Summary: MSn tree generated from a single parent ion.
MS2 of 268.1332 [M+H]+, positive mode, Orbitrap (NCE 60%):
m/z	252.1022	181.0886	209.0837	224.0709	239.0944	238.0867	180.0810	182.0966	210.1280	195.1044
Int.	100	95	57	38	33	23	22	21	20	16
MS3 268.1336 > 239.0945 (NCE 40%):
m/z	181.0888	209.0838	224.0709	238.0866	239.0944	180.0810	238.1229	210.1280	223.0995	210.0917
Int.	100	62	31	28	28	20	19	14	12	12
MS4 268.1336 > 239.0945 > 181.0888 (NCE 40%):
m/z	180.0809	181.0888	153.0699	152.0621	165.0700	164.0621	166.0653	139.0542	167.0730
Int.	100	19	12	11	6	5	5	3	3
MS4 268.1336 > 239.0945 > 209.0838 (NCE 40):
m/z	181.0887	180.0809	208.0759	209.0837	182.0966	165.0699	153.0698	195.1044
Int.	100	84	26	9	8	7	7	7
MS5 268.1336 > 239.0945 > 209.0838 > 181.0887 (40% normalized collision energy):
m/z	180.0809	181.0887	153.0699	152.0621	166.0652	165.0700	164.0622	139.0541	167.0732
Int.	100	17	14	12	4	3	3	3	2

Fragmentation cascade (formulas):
C17H18NO2+ -(C2H5)-> C15H13NO2+ -(C2H2O2)-> C13H11N+
C17H18NO2+ -(C2H5)-> C15H13NO2+ -(CH2O)-> C14H11NO+ -(CO)-> C13H11N+
What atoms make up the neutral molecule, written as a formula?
C17H17NO2
Inferred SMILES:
CCc1cccc2c1N(C)Cc1cc3c(cc1-2)OCO3
Putative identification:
HLY78
